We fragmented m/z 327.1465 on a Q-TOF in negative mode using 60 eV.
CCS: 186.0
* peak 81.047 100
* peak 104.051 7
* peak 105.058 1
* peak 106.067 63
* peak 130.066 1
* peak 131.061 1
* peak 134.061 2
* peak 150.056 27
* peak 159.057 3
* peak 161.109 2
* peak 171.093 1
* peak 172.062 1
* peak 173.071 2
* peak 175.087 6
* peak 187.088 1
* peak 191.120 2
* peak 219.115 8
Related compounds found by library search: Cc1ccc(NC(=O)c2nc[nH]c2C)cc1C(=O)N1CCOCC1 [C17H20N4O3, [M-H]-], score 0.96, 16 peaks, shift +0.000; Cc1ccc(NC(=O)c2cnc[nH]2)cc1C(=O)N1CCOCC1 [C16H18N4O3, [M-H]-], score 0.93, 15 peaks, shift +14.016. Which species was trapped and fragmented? [M-H]-. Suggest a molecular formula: C17H20N4O3. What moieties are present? amide, benzene ring, morpholine, imidazole. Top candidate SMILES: N(C(=O)c1c[nH]c(C)n1)c1ccc(C)c(C(=O)N2CCOCC2)c1.
